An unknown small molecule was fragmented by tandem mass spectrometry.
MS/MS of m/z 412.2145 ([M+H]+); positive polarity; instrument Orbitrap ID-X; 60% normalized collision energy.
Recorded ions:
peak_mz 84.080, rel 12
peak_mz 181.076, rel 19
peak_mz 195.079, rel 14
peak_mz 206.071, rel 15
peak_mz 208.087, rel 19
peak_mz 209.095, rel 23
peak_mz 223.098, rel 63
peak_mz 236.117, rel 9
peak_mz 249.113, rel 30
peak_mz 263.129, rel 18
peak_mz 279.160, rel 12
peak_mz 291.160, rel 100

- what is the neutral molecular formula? C25H25N5O
- Known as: N-PHENYL-2-[7-PHENYL-4-(PIPERIDIN-1-YL)-5H-PYRROLO[3,2-D]PYRIMIDIN-5-YL]ACETAMIDE
- What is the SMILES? O=C(Cn1cc(-c2ccccc2)c2ncnc(N3CCCCC3)c21)Nc1ccccc1
